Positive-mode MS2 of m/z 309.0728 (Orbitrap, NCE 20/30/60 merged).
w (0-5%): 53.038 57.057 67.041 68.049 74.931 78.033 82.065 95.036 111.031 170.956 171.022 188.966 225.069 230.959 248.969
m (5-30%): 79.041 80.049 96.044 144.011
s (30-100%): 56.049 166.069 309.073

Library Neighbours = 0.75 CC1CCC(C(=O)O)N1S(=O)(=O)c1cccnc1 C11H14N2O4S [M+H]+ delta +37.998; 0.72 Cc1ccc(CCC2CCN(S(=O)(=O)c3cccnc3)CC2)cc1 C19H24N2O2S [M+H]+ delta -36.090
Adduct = [M+H]+
Candidate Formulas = C14H16N2O2S2 (+0.7 ppm), C14H13F5S (-0.9 ppm), C11H12ClF3N4O (+1.1 ppm), C16H11F3O3 (-1.6 ppm), C9H17ClN6S2 (+3.4 ppm); 39 CHNOPSFCl formulas within 5 ppm
Formula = C14H16N2O2S2
Precursor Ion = C14H17N2O2S2+
Fragments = 166.069 C9H12NS+; 144.011 C5H6NO2S+; 80.049 C5H6N+; 79.041 C5H5N+; 56.049 C3H6N+
Smiles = O=S(=O)(c1cccnc1)N1CCC(c2ccsc2)CC1
